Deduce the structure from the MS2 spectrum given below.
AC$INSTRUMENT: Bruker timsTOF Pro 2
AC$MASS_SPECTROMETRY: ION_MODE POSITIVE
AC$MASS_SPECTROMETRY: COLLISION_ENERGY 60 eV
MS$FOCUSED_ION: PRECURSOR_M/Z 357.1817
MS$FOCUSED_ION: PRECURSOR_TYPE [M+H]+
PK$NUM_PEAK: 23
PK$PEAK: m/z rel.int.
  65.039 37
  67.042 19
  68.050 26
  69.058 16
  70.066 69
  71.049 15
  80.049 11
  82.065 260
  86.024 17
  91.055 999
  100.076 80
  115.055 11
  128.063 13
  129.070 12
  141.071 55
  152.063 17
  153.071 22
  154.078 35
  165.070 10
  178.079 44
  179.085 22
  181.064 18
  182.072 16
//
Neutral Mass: 356.1736
Fragments: 178.079 C14H10+, 154.078 C12H10+, 100.076 C5H10NO+, 91.055 C7H7+, 82.065 C5H8N+, 70.066 C4H8N+, 65.039 C5H5+
Formula: C20H24N2O4
Rdbe: 10
Smiles: O=C(NCc1cccc(OCc2ccccc2)c1)N1CCC(O)(CO)C1
